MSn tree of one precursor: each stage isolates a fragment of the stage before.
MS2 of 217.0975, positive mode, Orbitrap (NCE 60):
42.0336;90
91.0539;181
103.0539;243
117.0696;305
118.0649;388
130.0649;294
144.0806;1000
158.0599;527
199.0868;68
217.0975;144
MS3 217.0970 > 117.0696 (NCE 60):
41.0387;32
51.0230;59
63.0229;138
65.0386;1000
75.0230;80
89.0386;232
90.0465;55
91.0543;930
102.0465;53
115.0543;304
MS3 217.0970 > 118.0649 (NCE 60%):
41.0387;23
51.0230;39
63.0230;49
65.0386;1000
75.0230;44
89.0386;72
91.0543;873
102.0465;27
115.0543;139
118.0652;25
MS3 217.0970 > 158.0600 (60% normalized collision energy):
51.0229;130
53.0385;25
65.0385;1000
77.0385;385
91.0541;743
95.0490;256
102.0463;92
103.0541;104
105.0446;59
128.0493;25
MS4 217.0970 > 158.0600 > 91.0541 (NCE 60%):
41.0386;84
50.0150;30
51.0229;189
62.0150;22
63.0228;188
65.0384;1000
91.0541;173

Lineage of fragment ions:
C12H13N2O2+ -(C2H5NO)-> C10H8NO+ -(C3HNO)-> C7H7+
1. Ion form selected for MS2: [M+H]+
2. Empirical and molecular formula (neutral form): C12H12N2O2
3. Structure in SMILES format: Cc1cccc(-c2nc(C(=O)O)c(C)[nH]2)c1
4. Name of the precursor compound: 5-methyl-2-(3-methylphenyl)-1H-imidazole-4-carboxylic acid
